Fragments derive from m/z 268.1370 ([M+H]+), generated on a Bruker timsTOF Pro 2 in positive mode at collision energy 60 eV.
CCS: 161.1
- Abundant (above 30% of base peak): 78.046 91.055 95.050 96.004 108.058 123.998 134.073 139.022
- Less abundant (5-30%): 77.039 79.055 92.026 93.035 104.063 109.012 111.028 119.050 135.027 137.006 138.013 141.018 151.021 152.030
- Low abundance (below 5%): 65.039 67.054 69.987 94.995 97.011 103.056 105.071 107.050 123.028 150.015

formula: C14H21NO2S
smiles: CC(C)(C)NC(=O)C(C)Sc1ccc(OC)cc1
